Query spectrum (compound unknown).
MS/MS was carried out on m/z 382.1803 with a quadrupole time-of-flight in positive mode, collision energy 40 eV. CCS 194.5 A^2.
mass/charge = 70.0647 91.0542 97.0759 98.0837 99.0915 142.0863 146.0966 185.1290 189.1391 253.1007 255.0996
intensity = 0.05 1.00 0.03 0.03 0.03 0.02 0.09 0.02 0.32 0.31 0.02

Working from [M+H]+: M = 382.1803 - 1.0073 = 381.1730 Da.
Formula: C18H27N3O4S, +2.1 ppm, RDBE 7 (one of 71 candidates at 10 ppm).
Assigned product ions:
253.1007 C12H17N2O2S+, loss of C6H11NO2
99.0915 C5H11N2+, loss of C13H17NO4S
98.0837 C5H10N2+, loss of C13H18NO4S
91.0542 C7H7+, loss of C11H21N3O4S; benzyl/tropylium
70.0647 C4H8N+, loss of C14H20N2O4S
Annotated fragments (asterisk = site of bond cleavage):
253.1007 *CN1CCN(S(=O)(=O)Cc2ccccc2)CC1
99.0915 *CN1CCN(*)CC1
98.0837 *CN1CCN(*)CC1
91.0542 *Cc1ccccc1
Structure: c1ccccc1CS(=O)(=O)N1CCN(CCC(=O)N2CCOCC2)CC1 (C18H27N3O4S).
